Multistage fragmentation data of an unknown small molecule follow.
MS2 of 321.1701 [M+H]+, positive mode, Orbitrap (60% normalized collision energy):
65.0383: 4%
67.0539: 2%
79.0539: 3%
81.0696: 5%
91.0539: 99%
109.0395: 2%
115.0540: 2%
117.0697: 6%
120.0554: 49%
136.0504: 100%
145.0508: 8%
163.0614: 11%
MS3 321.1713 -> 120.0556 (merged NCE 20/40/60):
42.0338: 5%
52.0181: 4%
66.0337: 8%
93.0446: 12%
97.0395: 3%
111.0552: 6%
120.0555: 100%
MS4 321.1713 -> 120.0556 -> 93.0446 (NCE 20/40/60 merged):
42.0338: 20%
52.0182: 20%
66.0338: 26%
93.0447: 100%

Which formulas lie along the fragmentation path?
C19H21N4O+ -(C13H15NO)-> C6H6N3+ -(CHN)-> C5H5N2+
Q: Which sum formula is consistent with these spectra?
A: C19H20N4O
Q: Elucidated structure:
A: O=C(NCC1(Cc2ccccc2)CCC1)c1nccn2ccnc12
